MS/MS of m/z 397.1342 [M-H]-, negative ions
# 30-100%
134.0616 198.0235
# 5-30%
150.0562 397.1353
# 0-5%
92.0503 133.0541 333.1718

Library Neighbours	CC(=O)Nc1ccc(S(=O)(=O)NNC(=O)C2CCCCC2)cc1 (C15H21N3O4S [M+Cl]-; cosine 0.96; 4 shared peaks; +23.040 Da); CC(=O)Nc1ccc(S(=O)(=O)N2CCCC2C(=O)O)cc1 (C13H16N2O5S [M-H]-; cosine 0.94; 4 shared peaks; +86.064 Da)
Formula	C20H22N4O3S
Fragments	198.0235 C8H8NO3S-; 134.0616 C8H8NO-
Smiles	CCCc1ccc(-c2cc(NS(=O)(=O)c3ccc(NC(C)=O)cc3)[nH]n2)cc1
Instrument	Bruker timsTOF Pro 2
Collision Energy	40 eV
Ccs	206.9
